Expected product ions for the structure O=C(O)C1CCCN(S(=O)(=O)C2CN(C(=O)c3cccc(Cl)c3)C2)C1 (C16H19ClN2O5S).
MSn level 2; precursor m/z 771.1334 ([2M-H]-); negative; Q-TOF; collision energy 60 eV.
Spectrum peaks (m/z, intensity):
{277.1114,1.00 209.0493,0.03 186.0599,0.04[C8H12NO2S-] 154.0068,0.09[C7H5ClNO-] 148.0448,0.10[C5H10NO2S-]}
CCS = 254.7
